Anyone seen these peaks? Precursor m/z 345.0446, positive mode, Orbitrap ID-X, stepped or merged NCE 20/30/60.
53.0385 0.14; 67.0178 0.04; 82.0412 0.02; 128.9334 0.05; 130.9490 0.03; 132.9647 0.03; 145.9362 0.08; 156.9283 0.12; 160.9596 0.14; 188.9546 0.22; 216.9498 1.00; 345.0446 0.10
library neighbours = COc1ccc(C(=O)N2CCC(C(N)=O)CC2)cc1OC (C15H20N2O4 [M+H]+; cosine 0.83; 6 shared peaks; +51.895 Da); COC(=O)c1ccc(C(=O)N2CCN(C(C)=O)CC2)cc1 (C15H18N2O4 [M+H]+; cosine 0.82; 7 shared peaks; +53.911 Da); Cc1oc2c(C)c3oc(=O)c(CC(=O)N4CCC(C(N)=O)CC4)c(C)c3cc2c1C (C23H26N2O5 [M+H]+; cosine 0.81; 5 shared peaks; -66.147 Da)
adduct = [M+H]+
formula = C13H17BrN2O4
fragments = 216.9498 C7H6BrO3+; 188.9546 C6H6BrO2+; 160.9596 C5H6BrO+; 156.9283 C5H2BrO+; 53.0385 C4H5+
groups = ester; amide; methoxy; tertiary amine; piperazine; furan; aryl bromide
smiles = COC(=O)c1cc(Br)oc1CN1CCN(C(C)=O)CC1
